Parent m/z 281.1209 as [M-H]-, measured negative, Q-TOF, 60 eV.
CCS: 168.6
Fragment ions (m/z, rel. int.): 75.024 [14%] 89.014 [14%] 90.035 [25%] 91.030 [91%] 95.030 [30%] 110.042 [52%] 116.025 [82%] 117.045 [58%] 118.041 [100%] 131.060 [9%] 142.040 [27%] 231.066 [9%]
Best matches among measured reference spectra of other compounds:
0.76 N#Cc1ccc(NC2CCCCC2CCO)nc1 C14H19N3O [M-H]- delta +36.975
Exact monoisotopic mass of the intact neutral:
282.1281
Which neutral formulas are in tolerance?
C16H15FN4 (+0.4 ppm), C13H24F2S2 (-2.0 ppm), C13H21F3OS (+5.9 ppm), C12H23FO4S (-6.8 ppm); 22 CHNOPSFCl formulas within 10 ppm
Which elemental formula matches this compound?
C16H15FN4
Determine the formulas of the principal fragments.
118.041 C6H4N3-, 116.025 C6H2N3-, 91.030 C5H3N2-
Substructure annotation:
aniline nitrogen; nitrile; benzene ring; pyridine; pyrrolidine; aryl fluoride
What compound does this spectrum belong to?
6-{[1-(2-fluorophenyl)pyrrolidin-3-yl]amino}pyridine-3-carbonitrile
Report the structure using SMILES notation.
N#Cc1ccc(NC2CCN(c3ccccc3F)C2)nc1
